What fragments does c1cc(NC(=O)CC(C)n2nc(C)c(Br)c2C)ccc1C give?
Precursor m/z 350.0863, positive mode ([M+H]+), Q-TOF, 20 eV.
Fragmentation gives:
> 30 % at m/z 176.108 [C11H14NO+]	243.013 [C9H12BrN2O+].
5–30 % at m/z 174.987 [C5H8BrN2+]	350.087 [C16H21BrN3O+].
≤ 5 % at m/z 69.034 [C4H5O+].
CCS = 178.7
